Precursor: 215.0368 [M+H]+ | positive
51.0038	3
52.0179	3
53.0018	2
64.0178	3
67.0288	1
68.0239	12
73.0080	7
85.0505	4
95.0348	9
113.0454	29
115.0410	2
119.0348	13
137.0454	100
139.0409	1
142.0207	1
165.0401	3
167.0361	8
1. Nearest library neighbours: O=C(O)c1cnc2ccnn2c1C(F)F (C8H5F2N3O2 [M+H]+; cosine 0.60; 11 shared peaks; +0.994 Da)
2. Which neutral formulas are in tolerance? C7H12F2OS2 (-1.1 ppm), C9H10O4S (-2.1 ppm), C6H8F2O6 (+2.9 ppm), C7H4F2N4O2 (-3.3 ppm); 7 CHNOPSFCl formulas within 5 ppm
3. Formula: C7H4F2N4O2
4. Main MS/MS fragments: 167.0361 C6H4FN4O+, 137.0454 C5H5N4O+, 119.0348 C5H3N4+
5. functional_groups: carboxylic acid, pyrimidine
6. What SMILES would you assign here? O=C(O)c1cnc2ncnn2c1C(F)F
7. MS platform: Orbitrap ID-X
8. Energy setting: NCE 60%
